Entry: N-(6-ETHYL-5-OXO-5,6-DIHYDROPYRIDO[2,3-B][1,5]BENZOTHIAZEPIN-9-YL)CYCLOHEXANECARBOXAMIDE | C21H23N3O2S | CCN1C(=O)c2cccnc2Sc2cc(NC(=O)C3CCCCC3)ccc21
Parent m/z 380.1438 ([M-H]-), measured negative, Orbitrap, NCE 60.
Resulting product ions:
41.998:553[CNO-] 56.980:90 143.053:149 182.048:299[C11H6N2O-] 207.043:71 211.087:307[C13H11N2O-] 236.046:97 236.082:217[C14H10N3O-] 240.023:98[C12H6N3OS-] 241.031:466 242.039:104[C12H8N3OS-] 268.018:999[C13H6N3O2S-] 269.062:166 270.070:367[C14H12N3OS-] 307.090:54[C18H15N2OS-] 380.143:101[C21H22N3O2S-]
